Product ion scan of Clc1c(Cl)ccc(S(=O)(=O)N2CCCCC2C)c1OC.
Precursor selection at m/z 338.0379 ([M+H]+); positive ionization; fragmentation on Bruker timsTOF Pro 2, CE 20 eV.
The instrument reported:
- tall [30-100%]: 338.0385, 238.9338, 267.9602, 83.0856, 255.9601
- medium [5-30%]: 98.0968, 84.0825
CCS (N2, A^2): 165.3
